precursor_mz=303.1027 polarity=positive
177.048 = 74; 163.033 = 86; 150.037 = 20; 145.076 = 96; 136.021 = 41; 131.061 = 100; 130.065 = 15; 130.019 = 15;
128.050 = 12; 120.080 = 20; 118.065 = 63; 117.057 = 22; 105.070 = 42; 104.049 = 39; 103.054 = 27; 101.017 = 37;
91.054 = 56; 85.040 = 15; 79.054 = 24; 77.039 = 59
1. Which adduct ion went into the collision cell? [M+H]+
2. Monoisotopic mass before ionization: 302.0950
3. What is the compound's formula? C13H14N6OS
4. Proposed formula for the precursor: C13H15N6OS+
5. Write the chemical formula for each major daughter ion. 105.070 C8H9+; 103.054 C8H7+; 101.017 C3H5N2S+; 91.054 C7H7+; 77.039 C6H5+
6. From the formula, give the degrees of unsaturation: 10
7. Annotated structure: Cc1cc(C)cc(-n2nnnc2SCc2nnc(C)o2)c1
8. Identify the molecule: 1-(3,5-dimethylphenyl)-5-{[(5-methyl-1,3,4-oxadiazol-2-yl)methyl]sulfanyl}-1H-1,2,3,4-tetrazole
9. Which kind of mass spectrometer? Bruker timsTOF Pro 2
10. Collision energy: 60 eV
11. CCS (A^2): 171.7
